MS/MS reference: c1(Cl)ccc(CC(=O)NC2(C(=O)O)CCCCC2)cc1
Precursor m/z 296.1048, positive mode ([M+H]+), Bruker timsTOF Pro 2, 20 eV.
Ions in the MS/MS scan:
- Low [below 5%]: 296.104
- Mid [5-30%]: 125.016
- High [above 30% of base peak]: 98.097 144.103 250.100
